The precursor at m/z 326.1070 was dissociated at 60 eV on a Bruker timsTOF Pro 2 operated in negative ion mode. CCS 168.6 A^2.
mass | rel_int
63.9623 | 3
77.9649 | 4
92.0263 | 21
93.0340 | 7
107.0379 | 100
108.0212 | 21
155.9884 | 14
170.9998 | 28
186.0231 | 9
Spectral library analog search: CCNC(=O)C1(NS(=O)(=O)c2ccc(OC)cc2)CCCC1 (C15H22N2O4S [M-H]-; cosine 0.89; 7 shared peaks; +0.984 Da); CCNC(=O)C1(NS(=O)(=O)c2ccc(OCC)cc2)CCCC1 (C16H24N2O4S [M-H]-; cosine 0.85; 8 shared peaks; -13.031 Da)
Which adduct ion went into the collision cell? [M-H]-
Possible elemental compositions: C15H21NO5S (+0.7 ppm), C13H23F2NO2S2 (+1.4 ppm), C13H20F3NO3S (+8.2 ppm), C12H25NO5S2 (-9.6 ppm); 48 CHNOPSFCl formulas within 10 ppm
Formula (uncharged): C15H21NO5S
Which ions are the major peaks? 186.0231 C7H8NO3S-; 170.9998 C6H5NO3S-; 155.9884 C6H4O3S-; 108.0212 C6H4O2-; 107.0379 C6H5NO-; 93.0340 C6H5O-; 92.0263 C6H4O-; 77.9649 NO2S-
How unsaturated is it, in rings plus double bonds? 6
In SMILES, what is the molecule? COc1ccc(S(=O)(=O)NCC2CCC(C(=O)O)CC2)cc1
